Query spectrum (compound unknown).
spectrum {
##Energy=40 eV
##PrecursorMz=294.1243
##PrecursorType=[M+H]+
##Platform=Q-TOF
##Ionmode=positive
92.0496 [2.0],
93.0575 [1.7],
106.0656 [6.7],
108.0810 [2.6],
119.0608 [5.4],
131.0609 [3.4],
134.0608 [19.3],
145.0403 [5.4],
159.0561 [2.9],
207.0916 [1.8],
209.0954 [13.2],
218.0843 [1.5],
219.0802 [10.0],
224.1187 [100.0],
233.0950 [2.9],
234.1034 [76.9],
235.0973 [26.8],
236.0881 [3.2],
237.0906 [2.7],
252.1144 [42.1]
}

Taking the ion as [M+H]+, the neutral mass is 294.1243 - 1.0073 = 293.1170 Da.
Candidate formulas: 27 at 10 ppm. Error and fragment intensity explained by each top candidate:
C17H15N3O2 +2.0 ppm, 91%
C12H15F4N3O +6.5 ppm, 86%
C10H12FN9O +7.3 ppm, 91%
C11H20ClN3O4 +9.5 ppm, 84%
Rather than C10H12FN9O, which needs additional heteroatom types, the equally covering C17H15N3O2 is selected (+2.0 ppm, RDBE 12).
So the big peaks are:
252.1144 C15H14N3O+, loss of ketene (C2H2O)
234.1034 C15H12N3+, loss of C2H4O2
224.1187 C14H14N3+, loss of C3H2O2
145.0403 C8H5N2O+, loss of C9H11NO
134.0608 C8H8NO+, loss of C9H8N2O
119.0608 C7H7N2+, loss of C10H9NO2
106.0656 C7H8N+, loss of C10H8N2O2
Interpreted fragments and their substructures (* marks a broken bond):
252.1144 *Nc1c(C)cccc1-c1nc2ccccc2nc1O
234.1034 *Nc1c(C)cccc1-c1nc2ccccc2nc1*
145.0403 *c1nc2ccccc2nc1O
106.0656 *Nc1c(*)cccc1C
Answer: C17H15N3O2, CC(=O)Nc1c(C)cccc1-c1nc2ccccc2nc1O
